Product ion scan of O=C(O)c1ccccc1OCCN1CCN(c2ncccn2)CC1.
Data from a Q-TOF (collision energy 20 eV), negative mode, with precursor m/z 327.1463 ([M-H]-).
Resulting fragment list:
93.035 999
163.099 378
327.148 211
108.057 131
161.083 21
CCS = 262.1
